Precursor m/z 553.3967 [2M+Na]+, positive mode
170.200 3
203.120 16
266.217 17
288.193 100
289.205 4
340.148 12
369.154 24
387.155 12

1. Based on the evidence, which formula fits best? C16H27NO2
2. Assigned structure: CC1COCC1NC(=O)C1CCC2CCCCC2C1
3. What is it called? N-(4-methyloxolan-3-yl)-decahydronaphthalene-2-carboxamide
4. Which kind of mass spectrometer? Bruker timsTOF Pro 2
5. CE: 20/40/60 eV combined
6. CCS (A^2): 233.5
